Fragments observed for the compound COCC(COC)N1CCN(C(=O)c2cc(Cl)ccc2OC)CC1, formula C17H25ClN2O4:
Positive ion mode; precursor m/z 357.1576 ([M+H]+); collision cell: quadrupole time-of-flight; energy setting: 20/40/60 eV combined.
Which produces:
strong (>30%): 169.0058 [C8H6ClO2+] 357.1580 [C17H26ClN2O4+]
medium (5-30%): 77.0387 [C6H5+] 110.9999 [C6H4Cl+] 125.9871 [C6H3ClO+] 153.9821 [C7H3ClO2+] 267.0900 [C13H16ClN2O2+] 325.1316 [C16H22ClN2O3+]
